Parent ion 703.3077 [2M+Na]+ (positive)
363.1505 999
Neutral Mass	340.1609
Formula	C20H24N2OS
Precursor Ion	C40H48N4NaO2S2+
Fragments	363.1505 C20H24N2NaOS+
Instrument	Bruker timsTOF Pro 2
Collision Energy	20 eV
Ccs	270.6
